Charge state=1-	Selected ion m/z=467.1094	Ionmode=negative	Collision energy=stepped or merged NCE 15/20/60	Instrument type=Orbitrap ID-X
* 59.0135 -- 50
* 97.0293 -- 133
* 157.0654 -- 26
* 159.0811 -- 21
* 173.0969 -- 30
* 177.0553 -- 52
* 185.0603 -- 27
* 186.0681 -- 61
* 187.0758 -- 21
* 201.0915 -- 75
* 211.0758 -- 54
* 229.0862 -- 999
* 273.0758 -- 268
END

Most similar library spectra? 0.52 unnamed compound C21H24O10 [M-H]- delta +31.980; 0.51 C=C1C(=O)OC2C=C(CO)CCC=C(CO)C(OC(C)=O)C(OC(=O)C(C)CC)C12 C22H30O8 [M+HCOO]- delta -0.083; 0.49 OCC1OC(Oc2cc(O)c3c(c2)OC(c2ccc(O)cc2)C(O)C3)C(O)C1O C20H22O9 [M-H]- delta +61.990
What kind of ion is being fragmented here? [M+Cl]-
Possible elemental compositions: C13H27Cl2FN8OS (+2.4 ppm), C12H22F2N6O9 (-3.8 ppm), C22H24O9 (-4.7 ppm); 119 CHNOPSFCl formulas within 5 ppm
Formula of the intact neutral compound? C22H24O9
Elemental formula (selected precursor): C22H24ClO9-
Biosynthetic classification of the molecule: Terpenoids / Sesquiterpenoids
Functional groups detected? ester, lactone, ketone, alcohol, epoxide
Candidate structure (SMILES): C=C1C(=O)OC2C1C(OC(=O)C(=CC)COC(C)=O)C(O)C(C)=C1C(=O)C3OC3(C)C12
Taxonomic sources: Lasiolaena santosii
